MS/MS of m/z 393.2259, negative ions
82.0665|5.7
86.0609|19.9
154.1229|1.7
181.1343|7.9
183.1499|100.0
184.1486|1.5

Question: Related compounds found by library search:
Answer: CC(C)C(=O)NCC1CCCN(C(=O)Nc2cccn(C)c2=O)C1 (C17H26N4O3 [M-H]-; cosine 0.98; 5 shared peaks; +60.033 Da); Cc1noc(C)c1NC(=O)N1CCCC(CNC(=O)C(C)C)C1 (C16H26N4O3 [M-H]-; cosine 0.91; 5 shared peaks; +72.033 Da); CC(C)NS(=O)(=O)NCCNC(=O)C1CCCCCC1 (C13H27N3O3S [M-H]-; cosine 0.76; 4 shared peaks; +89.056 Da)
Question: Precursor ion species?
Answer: [M+HCOO]-
Question: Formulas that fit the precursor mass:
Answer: C17H28N6O2 (+0.9 ppm), C19H34F2OS (-6.2 ppm), C19H37ClOS (+6.7 ppm); 21 CHNOPSFCl formulas within 10 ppm
Question: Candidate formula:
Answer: C17H28N6O2
Question: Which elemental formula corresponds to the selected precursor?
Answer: C18H29N6O4-
Question: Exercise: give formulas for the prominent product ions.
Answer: 183.1499 C10H19N2O-; 181.1343 C10H17N2O-; 86.0609 C4H8NO-; 82.0665 C5H8N-
Question: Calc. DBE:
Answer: 7
Question: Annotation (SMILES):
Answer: CC(C)C(=O)NCC1CCCN(C(=O)NCCNc2ncccn2)C1
Question: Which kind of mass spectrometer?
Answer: Bruker timsTOF Pro 2
Question: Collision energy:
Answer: 60 eV
Question: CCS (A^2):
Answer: 197.9
